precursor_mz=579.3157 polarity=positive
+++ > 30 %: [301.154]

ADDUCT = [2M+Na]+
FORMULA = C15H22N2O3
INSTRUMENT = Bruker timsTOF Pro 2
COLLISION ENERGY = 20 eV
CCS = 252.9
